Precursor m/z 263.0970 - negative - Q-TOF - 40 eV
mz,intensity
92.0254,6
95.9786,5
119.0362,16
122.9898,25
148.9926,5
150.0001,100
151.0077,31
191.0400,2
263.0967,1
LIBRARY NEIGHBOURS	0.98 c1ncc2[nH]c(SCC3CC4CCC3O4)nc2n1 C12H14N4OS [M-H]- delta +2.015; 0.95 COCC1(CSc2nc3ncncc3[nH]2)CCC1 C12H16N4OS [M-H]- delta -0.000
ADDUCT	[M-H]-
CANDIDATE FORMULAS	C11H18ClFN2O2 (+0.7 ppm), C12H16N4OS (-0.8 ppm), C13H22Cl2O (-1.9 ppm), C7H11F3N8 (-6.1 ppm), C17H13FN2 (-7.6 ppm); 20 CHNOPSFCl formulas within 10 ppm
FORMULA	C12H16N4OS
GROUPS	thioether; imidazole; pyrimidine
SMILES	n1cncc2[nH]c(SCC3CC(OCC)C3)nc12
